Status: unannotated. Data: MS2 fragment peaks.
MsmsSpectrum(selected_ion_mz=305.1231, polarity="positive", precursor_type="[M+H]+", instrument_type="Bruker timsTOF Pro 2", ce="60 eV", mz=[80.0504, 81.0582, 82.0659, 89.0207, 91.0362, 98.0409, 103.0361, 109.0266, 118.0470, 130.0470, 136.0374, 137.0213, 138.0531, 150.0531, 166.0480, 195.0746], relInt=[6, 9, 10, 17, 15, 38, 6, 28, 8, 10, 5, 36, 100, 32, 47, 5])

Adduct [M+H]+ -> M = 305.1231 - 1.0073 = 304.1158 Da
Within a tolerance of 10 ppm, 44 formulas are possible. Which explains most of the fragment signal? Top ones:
C9H16F4N4O3 -0.1 ppm, 100%
C12H15F3N4O2 +3.7 ppm, 100%
C7H13F5N8 -8.3 ppm, 100%
Both C12H15F3N4O2 and C7H13F5N8 annotate the same product ions, yet the formula is C12H15F3N4O2 (+3.7 ppm, RDBE 6).
Product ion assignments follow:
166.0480 C6H7F3NO+, loss of C6H9N3O
150.0531 C6H7F3N+, loss of C6H9N3O2
138.0531 C5H7F3N+, loss of C7H9N3O2
137.0213 C5H4F3O+, loss of C7H12N4O
118.0470 C5H6F2N+, loss of C7H10FN3O2
109.0266 C4H4F3+, loss of C8H12N4O2
91.0362 C4H5F2+, loss of C8H11FN4O2
89.0207 C4H3F2+, loss of C8H13FN4O2
82.0659 C5H8N+, loss of C7H8F3N3O2
Portions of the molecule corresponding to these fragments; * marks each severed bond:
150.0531 *CN1CC(*)C(C(F)(F)F)C1
138.0531 *C1CN(*)CC1C(F)(F)F
What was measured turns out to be NC(=O)C1CN(Cc2noc(C3CC3)n2)CC1C(F)(F)F, i.e. C12H15F3N4O2.
